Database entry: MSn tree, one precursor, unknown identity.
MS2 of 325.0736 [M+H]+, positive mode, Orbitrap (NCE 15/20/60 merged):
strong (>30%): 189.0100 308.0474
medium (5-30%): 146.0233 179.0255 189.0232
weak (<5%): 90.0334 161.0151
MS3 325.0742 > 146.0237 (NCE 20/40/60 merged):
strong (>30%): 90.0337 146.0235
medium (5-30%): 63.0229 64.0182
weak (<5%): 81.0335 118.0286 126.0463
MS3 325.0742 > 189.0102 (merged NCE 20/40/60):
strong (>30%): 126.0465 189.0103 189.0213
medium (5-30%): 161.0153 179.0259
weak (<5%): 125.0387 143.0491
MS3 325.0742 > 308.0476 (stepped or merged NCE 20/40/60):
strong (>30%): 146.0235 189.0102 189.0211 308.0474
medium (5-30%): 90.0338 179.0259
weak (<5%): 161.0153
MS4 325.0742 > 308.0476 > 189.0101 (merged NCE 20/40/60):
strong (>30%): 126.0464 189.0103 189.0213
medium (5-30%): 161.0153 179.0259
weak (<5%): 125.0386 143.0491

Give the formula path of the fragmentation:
C18H14ClN2O2+ -(C10H10ClN)-> C8H4NO2+
C18H14ClN2O2+ -(C7H8N2O)-> C11H6ClO+
C18H14ClN2O2+ -(H3N)-> C18H11ClNO2+ -(C7H5NO)-> C11H6ClO+
formula: C18H13ClN2O2
smiles: c1cccc(NC(=O)c2cccc3c(Cl)cccc23)c1C(N)=O
